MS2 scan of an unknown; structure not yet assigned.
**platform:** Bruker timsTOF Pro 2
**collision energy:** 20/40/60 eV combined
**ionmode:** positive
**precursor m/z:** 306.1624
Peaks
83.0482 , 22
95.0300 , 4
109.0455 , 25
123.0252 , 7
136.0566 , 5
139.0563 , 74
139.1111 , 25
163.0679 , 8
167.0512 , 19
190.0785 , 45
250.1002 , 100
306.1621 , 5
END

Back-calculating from [M+H]+, 306.1624 - 1.0073 yields a neutral mass of 305.1551 Da.
Taking C16H20FN3O2 from the 24 candidates at 10 ppm (+3.8 ppm error, RDBE 8).
Explained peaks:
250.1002 C12H13FN3O2+, loss of butene (C4H8)
190.0785 C10H9FN3+, loss of C6H12O2
167.0512 C9H8FO2+, loss of C7H13N3
139.0563 C8H8FO+, loss of C8H13N3O
136.0566 C8H7FN+, loss of C8H14N2O2
123.0252 C7H4FO+, loss of C9H17N3O
109.0455 C7H6F+, loss of C9H15N3O2; fluorobenzyl
Substructures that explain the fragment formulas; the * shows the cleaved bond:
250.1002 *n1cc(NC(C(=O)OC)c2ccc(F)cc2)cn1
190.0785 *C(Nc1cnn(*)c1)c1ccc(F)cc1
167.0512 *C(C(=O)OC)c1ccc(F)cc1
139.0563 *C(=O)C(*)c1ccc(F)cc1
Structure: COC(=O)C(Nc1cnn(C(C)(C)C)c1)c1ccc(F)cc1 (C16H20FN3O2).
